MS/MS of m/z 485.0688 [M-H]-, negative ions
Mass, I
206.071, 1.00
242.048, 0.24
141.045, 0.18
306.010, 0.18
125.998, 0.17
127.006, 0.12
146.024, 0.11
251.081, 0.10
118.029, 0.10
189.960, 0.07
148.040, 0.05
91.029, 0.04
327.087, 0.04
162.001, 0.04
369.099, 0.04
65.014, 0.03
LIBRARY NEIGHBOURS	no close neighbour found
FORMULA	C22H19ClN4O5S
PRECURSOR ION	C22H18ClN4O5S-
RDBE	15
SMILES	COc1ccc(-c2nnc(-c3ccc(C)c(S(=O)(=O)Nc4ccc(Cl)cn4)c3)o2)cc1OC
NAME	N-(5-CHLOROPYRIDIN-2-YL)-5-[5-(3,4-DIMETHOXYPHENYL)-1,3,4-OXADIAZOL-2-YL]-2-METHYLBENZENE-1-SULFONAMIDE
INSTRUMENT	Orbitrap ID-X
COLLISION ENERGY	NCE 60
